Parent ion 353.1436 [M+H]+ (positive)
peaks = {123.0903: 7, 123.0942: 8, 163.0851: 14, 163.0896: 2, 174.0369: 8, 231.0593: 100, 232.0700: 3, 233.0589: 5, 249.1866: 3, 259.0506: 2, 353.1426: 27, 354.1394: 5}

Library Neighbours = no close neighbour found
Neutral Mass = 352.1358
Formula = C19H20N4OS
Smiles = Cc1ccccc1-n1ccnc1SCC(=O)NC(C)c1ccccn1
Instrument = Bruker timsTOF Pro 2
Collision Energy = 20 eV
Ccs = 187.9
